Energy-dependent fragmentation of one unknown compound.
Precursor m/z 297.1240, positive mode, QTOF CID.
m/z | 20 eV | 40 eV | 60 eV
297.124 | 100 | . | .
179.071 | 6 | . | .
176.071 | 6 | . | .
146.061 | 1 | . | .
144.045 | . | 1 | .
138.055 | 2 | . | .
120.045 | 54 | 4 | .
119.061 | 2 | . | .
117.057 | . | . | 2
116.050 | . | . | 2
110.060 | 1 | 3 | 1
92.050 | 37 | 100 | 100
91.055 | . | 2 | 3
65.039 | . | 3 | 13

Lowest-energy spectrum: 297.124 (C17H17N2O3+) on top. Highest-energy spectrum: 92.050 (C6H6N+) on top.
ADDUCT: [M+H]+
FORMULA: C17H16N2O3
SMILES: COC(=O)c1ccc2c(c1)CN(C(=O)c1ccc(C)cn1)C2
